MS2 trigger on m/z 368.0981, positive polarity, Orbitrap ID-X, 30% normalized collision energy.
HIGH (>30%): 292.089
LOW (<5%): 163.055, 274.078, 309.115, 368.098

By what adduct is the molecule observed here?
[M+H]+
Anyone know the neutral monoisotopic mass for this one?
367.0903
Top-ranked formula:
C18H14FN5OS
Product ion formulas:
309.115 C17H14FN4O+, 292.089 C17H11FN3O+
Which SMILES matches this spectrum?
CC1(c2cc(NC(=O)c3ccc(C#N)cn3)ccc2F)C=CSC(N)=N1
Compound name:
Atabecestat
